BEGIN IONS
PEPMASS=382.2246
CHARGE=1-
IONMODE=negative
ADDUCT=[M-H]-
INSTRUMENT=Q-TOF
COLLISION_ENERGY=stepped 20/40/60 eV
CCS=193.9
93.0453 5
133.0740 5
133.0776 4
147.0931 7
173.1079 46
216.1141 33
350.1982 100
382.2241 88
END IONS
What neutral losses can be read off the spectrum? CH4O (methanol) to 350.1982. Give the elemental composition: C21H29N5O2. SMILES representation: COCCn1nccc1C12CCC(C1)C2C(=O)NCc1cnn2c1CCCC2.
